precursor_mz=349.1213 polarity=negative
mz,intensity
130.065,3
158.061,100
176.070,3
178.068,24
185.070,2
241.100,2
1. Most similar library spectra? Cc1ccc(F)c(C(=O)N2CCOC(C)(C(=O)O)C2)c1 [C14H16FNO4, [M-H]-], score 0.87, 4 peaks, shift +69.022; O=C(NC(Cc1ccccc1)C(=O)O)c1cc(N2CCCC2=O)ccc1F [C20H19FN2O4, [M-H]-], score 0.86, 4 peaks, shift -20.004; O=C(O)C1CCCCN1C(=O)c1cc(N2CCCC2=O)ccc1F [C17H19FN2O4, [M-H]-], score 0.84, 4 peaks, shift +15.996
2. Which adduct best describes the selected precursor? [M-H]-
3. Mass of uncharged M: 350.1278
4. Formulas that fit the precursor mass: C12H22F4N2O3S (-0.4 ppm), C9H21ClF2N6O4 (+1.4 ppm), C17H19FN2O5 (+2.2 ppm), C17H19F5O2 (-5.6 ppm), C17H20ClFN4O (-6.8 ppm); 85 CHNOPSFCl formulas within 10 ppm
5. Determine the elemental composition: C17H19FN2O5
6. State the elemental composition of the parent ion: C17H18FN2O5-
7. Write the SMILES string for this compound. O=C(O)CC1CN(C(=O)c2cc(N3CCCC3=O)ccc2F)CCO1
8. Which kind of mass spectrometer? Bruker timsTOF Pro 2
9. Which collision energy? 60 eV
10. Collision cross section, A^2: 179.2
